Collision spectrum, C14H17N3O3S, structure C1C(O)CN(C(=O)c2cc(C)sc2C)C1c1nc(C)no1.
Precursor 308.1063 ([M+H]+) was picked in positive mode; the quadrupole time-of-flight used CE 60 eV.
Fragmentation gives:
65.0387 7
67.0546 31
70.9953 16
77.0388 36
78.0464 32
111.0270 86 C6H7S+
139.0223 100 C7H7OS+
141.0183 9
